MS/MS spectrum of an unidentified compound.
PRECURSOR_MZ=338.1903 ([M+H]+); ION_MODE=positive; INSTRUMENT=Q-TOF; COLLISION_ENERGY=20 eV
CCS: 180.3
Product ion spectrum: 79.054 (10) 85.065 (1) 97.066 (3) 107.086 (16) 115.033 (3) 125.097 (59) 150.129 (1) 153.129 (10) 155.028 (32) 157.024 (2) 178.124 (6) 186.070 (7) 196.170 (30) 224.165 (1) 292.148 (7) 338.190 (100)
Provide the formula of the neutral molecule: C17H27N3O2S
Tentative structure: CCOC1CC(N(C)CC(=O)N(C)c2nccs2)C12CCCC2
